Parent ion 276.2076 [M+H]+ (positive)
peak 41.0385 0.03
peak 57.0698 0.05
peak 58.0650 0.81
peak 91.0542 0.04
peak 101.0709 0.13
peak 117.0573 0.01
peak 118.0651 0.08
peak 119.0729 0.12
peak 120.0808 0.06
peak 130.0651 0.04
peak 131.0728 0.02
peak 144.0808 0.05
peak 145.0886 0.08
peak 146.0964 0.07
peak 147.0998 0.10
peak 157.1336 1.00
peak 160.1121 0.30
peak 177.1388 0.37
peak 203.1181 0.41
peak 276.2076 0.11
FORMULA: C16H25N3O
GROUPS: aniline nitrogen; urea; benzene ring
SMILES: CCC(C)NC(=O)NCC(C)N1CCc2ccccc21
INSTRUMENT: Orbitrap ID-X, MSn scans merged into one pseudo-MS2
COLLISION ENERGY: merged NCE 20/30/40/60
